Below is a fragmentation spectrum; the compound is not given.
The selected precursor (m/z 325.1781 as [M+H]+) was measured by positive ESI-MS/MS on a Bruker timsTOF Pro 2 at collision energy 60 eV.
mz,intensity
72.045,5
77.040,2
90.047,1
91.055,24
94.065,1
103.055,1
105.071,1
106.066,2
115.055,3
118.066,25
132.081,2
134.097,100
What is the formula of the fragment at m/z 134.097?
C9H12N+
Formula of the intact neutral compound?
C17H20N6O
Report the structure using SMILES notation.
Cc1cnn(Cc2cn(C(C(=O)N(C)C)c3ccccc3)nn2)c1
